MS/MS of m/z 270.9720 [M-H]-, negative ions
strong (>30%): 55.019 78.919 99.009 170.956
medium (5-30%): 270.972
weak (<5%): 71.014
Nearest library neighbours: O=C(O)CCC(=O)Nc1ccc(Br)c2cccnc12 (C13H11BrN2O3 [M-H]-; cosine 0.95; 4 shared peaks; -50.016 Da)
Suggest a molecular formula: C9H9BrN2O3
Deduce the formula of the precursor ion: C9H8BrN2O3-
Top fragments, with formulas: 170.956 C5H4BrN2-, 99.009 C4H3O3-, 78.919 Br-, 55.019 C3H3O-
What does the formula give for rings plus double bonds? 6
To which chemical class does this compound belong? N-arylamides
What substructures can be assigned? carboxylic acid; amide; pyridine; aryl bromide
What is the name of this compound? Bikinin
Structure, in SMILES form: O=C(O)CCC(=O)Nc1ccc(Br)cn1
Which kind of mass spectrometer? Orbitrap ID-X, MSn scans merged into one pseudo-MS2
CE: merged NCE 15/20/40/60
